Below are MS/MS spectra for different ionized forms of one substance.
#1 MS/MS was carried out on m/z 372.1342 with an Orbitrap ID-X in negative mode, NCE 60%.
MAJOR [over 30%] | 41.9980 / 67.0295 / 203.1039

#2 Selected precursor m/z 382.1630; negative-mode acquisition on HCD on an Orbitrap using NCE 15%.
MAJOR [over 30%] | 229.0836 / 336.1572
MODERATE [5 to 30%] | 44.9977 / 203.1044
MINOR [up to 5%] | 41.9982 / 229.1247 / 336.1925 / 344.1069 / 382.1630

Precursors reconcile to 337.1648 from 372.1342 as [M+Cl]-; 337.1648 from 382.1630 as [M+HCOO]-.
- Best-fit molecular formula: C17H19N7O
- Top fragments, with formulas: from the [M+Cl]- precursor, 67.0295 C3H3N2-; 41.9980 CNO-
- Annotation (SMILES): Cc1ccc(NC(=O)NCCNc2ccc(-n3cccn3)nn2)cc1
- Putative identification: 1-(2-((6-(1H-pyrazol-1-yl)pyridazin-3-yl)amino)ethyl)-3-(p-tolyl)urea
